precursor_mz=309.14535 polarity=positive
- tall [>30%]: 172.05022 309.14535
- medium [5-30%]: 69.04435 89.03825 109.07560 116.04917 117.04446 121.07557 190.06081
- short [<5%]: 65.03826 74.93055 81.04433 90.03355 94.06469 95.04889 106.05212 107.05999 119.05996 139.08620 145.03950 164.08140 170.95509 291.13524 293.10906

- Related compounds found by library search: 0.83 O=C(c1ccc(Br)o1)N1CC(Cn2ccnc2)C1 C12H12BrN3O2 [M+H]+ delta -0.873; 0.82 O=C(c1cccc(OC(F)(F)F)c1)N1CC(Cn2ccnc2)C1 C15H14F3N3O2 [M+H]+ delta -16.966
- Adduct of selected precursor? [M+H]+
- Exact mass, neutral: 308.1386
- Deduce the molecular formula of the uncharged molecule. C16H16N6O
- Main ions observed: 172.05022 C9H6N3O+; 121.07557 C7H9N2+; 117.04446 C7H5N2+
- Molecular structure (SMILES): O=C(c1cnn(-c2ccccc2)n1)N1CC(Cn2ccnc2)C1
- Which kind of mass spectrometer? Orbitrap ID-X
- CE: merged NCE 20/45/60
